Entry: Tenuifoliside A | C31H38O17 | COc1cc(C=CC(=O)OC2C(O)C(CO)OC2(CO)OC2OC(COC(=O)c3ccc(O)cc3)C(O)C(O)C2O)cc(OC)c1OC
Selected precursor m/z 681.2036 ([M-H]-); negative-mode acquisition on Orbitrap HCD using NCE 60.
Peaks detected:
+++ [above 30% of base peak] | 137.0241 [C7H5O3-]	93.0342 [C6H5O-]
++ [5-30%] | 179.0345 [C9H7O4-]	136.0163 [C7H4O3-]	71.0135 [C3H3O2-]	59.0135 [C2H3O2-]	101.0240 [C4H5O3-]	92.0265 [C6H4O-]	85.0292 [C4H5O2-]
+ [below 5%] | 113.0241 [C5H5O3-]	83.0135 [C4H3O2-]	151.0396 [C8H7O3-]
